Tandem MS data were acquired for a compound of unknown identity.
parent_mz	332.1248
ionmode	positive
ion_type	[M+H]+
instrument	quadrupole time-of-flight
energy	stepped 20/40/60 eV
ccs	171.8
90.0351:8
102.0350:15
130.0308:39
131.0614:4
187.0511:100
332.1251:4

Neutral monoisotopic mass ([M+H]+): 332.1248 - 1.0073 = 331.1175 Da
The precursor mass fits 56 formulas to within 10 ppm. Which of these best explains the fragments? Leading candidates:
C17H13N7O -1.9 ppm, 100%
C16H17N3O5 +2.1 ppm, 100%
C10H18N7O4P +5.2 ppm, 100%
C14H14FN7O2 -5.4 ppm, 100%
C15H18N5O2P -6.9 ppm, 100%
C16H17N3O5 or C17H13N7O? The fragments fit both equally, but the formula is C16H17N3O5 (+2.1 ppm, RDBE 10).
Key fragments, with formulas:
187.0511 C10H7N2O2+, loss of C6H11NO3
131.0614 C8H7N2+, loss of C8H11NO5
130.0308 C8H4NO+, loss of C8H14N2O4
102.0350 C7H4N+, loss of C9H14N2O5
90.0351 C6H4N+, loss of C10H14N2O5
Portions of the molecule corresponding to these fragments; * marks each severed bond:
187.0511 *C(=O)c1ccccc1-c1nc(C)no1
All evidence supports C16H17N3O5 with the connectivity Cc1noc(-c2ccccc2C(=O)N2CCOC(CC(=O)O)C2)n1.
